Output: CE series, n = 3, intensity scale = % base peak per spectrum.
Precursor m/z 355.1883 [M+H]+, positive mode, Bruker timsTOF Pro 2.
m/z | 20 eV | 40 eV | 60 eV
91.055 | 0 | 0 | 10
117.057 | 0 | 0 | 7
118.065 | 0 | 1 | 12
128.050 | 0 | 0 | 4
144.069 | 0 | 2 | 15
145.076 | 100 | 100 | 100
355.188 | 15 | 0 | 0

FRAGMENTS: 145.076 C9H9N2+; 144.069 C9H8N2+; 91.055 C7H7+
FORMULA: C18H22N6O2
SMILES: CC(=O)NC1(c2nc(C)no2)CCN(Cc2ccc3c(c2)ncn3C)C1
